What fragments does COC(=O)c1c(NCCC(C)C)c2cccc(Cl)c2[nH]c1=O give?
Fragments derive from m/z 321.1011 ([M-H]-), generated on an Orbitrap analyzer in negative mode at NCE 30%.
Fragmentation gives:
strong (>30%): 261.0789 289.0738
medium (5-30%): 232.0034
weak (<5%): 178.0061
